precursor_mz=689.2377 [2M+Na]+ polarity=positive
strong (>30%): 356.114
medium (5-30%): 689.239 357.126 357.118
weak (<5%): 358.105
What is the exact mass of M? 333.1244. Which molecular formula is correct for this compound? C17H20ClN3O2. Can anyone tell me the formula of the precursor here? C34H40Cl2N6NaO4+. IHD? 9. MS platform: Bruker timsTOF Pro 2. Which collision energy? 20 eV. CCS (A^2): 267.2.
